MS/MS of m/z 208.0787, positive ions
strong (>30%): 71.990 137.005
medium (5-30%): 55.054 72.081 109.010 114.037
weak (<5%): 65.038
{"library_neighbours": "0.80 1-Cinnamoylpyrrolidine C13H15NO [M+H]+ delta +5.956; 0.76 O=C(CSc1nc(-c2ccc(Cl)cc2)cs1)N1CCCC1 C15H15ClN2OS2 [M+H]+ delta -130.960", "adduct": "[M+H]+", "neutral_mass": "207.0718", "formula": "C11H13NOS", "fragments": "137.005 C7H5OS+; 114.037 C5H8NS+; 109.010 C6H5S+; 72.081 C4H10N+; 71.990 C2H2NS+; 65.038 C5H5+; 55.054 C4H7+", "groups": "phenol, benzene ring, pyrrolidine", "smiles": "C1CCN(C(=S)c2ccccc2O)C1", "name": "K-Ras-IN-1", "instrument": "Orbitrap ID-X", "collision_energy": "60% (normalized)"}
